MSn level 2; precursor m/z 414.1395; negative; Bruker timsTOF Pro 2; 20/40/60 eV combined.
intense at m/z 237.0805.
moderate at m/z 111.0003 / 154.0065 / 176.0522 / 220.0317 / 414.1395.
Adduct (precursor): [M-H]-
What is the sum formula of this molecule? C22H23ClFN3O2
What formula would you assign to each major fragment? 237.0805 C12H14ClN2O-, 176.0522 C10H7FNO-, 154.0065 C7H5ClNO-
What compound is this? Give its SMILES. O=C(NC1CC1c1cccc(F)c1)N1CCCN(C(=O)c2ccc(Cl)cc2)CC1
Give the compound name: 4-(4-chlorobenzoyl)-N-[(1R,2S)-2-(3-fluorophenyl)cyclopropyl]-1,4-diazepane-1-carboxamide
